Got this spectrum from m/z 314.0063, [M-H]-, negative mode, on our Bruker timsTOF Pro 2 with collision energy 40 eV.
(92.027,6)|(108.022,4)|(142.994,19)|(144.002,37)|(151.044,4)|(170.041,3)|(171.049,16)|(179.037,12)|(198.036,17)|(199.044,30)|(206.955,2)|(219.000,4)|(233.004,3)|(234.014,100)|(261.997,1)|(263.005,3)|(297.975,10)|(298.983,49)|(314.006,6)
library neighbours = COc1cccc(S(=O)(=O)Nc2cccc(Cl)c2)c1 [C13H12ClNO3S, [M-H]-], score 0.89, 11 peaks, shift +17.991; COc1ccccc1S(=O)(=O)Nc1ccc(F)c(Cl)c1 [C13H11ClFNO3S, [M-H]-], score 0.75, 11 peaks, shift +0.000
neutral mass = 315.0132
formula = C13H11ClFNO3S
fragments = 298.983 C12H7ClFNO3S-; 297.975 C12H6ClFNO3S-; 144.002 C6H4ClFN-
neutral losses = CH3 (a methyl radical) to 298.983
smiles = COc1cccc(S(=O)(=O)Nc2ccc(F)c(Cl)c2)c1
